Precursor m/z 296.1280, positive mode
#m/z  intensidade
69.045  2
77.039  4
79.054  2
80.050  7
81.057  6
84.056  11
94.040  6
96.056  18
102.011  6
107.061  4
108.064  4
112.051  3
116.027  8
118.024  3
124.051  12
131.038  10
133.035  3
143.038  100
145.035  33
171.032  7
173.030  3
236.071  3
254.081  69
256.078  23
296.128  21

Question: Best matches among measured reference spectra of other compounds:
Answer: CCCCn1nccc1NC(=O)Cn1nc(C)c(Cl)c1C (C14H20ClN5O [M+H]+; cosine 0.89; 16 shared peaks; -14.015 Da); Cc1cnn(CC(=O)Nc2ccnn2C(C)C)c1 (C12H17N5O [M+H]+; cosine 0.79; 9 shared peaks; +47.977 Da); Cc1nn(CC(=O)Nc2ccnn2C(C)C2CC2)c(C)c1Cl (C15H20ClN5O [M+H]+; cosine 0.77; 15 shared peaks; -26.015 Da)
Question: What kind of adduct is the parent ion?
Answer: [M+H]+
Question: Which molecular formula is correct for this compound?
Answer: C13H18ClN5O
Question: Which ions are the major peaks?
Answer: 254.081 C10H13ClN5O+, 143.038 C6H8ClN2+, 96.056 C4H6N3+
Question: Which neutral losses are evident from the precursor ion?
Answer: C3H6 (propene) to 254.081
Question: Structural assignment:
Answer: Cc1nn(CC(=O)Nc2ccnn2C(C)C)c(C)c1Cl
Question: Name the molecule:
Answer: 2-(4-chloro-3,5-dimethyl-1H-pyrazol-1-yl)-N-[1-(propan-2-yl)-1H-pyrazol-5-yl]acetamide
Question: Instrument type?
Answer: Bruker timsTOF Pro 2
Question: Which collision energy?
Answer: 20/40/60 eV combined
Question: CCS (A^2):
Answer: 168.0
